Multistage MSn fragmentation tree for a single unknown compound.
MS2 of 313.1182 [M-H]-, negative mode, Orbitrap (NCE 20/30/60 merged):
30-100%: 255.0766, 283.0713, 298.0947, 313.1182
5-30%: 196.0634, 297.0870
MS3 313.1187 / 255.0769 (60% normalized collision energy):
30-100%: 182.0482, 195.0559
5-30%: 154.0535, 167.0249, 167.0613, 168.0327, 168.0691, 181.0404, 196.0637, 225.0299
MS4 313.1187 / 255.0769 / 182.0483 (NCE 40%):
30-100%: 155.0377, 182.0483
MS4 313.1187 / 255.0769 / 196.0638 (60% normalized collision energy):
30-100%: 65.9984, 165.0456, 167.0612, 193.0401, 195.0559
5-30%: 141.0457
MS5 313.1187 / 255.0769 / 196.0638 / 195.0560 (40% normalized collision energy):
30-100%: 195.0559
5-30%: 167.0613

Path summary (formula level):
C17H17N2O4-, minus C3H6O gives C14H11N2O3-, minus C2H3O2 gives C12H8N2O-, minus H gives C12H7N2O-
Formula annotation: C17H18N2O4. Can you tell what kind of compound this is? Organoheterocyclic compounds > Indoles and derivatives > Pyridoindoles. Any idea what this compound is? DMCM. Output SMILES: CCc1c(C(=O)OC)ncc2[nH]c3cc(OC)c(OC)cc3c12.
